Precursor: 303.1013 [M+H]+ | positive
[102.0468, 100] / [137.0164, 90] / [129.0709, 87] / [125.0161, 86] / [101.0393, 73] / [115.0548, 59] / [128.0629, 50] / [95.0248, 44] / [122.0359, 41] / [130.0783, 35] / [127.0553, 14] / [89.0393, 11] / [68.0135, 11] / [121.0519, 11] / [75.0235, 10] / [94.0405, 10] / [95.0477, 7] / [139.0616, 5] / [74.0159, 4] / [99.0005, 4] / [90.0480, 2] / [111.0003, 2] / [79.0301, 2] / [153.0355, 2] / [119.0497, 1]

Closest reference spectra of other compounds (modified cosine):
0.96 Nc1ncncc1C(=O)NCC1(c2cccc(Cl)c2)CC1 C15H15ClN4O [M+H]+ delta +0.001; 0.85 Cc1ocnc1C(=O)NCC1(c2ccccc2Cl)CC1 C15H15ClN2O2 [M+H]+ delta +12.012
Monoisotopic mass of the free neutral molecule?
302.0934
Composition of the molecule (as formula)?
C15H15ClN4O
Structure, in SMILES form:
Nc1ncncc1C(=O)NCC1(c2ccc(Cl)cc2)CC1
Which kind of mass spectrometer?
Bruker timsTOF Pro 2
Collision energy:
60 eV
Collision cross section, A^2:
171.5
